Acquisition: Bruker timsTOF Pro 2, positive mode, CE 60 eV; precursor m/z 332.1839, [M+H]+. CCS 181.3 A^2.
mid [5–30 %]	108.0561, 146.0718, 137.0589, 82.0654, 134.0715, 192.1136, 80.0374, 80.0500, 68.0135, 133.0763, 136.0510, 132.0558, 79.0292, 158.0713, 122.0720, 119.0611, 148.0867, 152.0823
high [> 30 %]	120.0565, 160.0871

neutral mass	331.1757
formula	C15H21N7O2
fragments	192.1136 C10H14N3O+; 160.0871 C9H10N3+; 146.0718 C8H8N3+; 134.0715 C7H8N3+; 120.0565 C6H6N3+; 108.0561 C5H6N3+; 82.0654 C5H8N+; 80.0374 C4H4N2+
smiles	c1(C(=O)NCC2CC(OC)CN2c2ccncn2)cnnn1CC
